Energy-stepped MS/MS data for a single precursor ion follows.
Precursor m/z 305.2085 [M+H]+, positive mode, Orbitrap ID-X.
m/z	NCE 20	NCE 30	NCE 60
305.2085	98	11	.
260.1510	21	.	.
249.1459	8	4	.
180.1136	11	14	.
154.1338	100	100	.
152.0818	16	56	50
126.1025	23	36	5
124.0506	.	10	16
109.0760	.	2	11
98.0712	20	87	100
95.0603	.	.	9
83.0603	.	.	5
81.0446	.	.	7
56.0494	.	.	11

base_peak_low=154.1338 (C8H16N3+); base_peak_high=98.0712 (C4H8N3+)
Question: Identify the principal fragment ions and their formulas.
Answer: 260.1510 C13H18N5O+; 180.1136 C9H14N3O+; 154.1338 C8H16N3+; 152.0818 C7H10N3O+; 126.1025 C6H12N3+; 124.0506 C5H6N3O+; 109.0760 C6H9N2+; 98.0712 C4H8N3+
Question: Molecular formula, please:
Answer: C15H24N6O
Question: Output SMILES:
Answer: CCC(C)n1nc(NC(=O)Nc2c(C)nn(C)c2C)cc1C
